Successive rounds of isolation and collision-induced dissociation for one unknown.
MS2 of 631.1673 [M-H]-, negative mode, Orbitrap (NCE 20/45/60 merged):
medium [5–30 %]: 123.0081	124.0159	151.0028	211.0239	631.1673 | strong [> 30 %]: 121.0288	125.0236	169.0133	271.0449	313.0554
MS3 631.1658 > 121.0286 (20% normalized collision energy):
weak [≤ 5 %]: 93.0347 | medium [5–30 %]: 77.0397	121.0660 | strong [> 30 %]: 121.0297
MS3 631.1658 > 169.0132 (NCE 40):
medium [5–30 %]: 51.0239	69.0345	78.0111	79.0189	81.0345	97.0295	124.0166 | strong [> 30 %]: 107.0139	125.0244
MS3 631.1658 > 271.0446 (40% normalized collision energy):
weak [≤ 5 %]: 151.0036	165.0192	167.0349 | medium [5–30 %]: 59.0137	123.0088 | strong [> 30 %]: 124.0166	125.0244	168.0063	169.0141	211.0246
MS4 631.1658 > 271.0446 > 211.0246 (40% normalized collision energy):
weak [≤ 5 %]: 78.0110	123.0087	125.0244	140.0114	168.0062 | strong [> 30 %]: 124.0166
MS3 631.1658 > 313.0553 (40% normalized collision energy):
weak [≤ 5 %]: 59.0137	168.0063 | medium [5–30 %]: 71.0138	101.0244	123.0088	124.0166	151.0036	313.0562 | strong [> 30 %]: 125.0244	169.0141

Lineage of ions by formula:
C30H31O15- -(C23H26O13)-> C7H5O2-
C30H31O15- -(C23H26O10)-> C7H5O5-
C30H31O15- -(C19H20O7)-> C11H11O8- -(C2H4O2)-> C9H7O6-
C30H31O15- -(C17H18O6)-> C13H13O9-
Q: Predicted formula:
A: C30H32O15
Q: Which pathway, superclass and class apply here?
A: Terpenoids > Monoterpenoids
Q: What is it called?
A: galloylpaeoniflorin
Q: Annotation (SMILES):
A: CC12CC3(O)OC(O1)C1(COC(=O)c4ccccc4)C3CC21OC1OC(COC(=O)c2cc(O)c(O)c(O)c2)C(O)C(O)C1O
Q: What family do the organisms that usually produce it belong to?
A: Paeoniaceae
